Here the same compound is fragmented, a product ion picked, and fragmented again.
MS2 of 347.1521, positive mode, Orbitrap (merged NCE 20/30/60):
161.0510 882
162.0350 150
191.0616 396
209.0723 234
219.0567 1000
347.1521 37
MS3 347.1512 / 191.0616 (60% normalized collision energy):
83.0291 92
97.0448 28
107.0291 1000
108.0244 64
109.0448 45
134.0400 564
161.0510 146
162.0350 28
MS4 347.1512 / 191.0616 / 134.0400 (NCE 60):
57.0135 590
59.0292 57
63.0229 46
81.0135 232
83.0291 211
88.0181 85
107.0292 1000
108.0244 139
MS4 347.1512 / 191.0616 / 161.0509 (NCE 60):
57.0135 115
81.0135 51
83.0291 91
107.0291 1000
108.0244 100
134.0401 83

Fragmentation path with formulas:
C17H20FN4O3+, minus C7H12N2O2 gives C10H8FN2O+, minus C2H3NO gives C8H5FN+
C17H20FN4O3+, minus C7H12N2O2 gives C10H8FN2O+, minus CH2O gives C9H6FN2+
Question: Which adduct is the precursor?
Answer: [M+H]+
Question: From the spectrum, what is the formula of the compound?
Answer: C17H19FN4O3
Question: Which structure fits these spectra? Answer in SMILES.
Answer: CC(=O)N1CCN(C(=O)Cn2cnc3cc(F)c(C)cc3c2=O)CC1
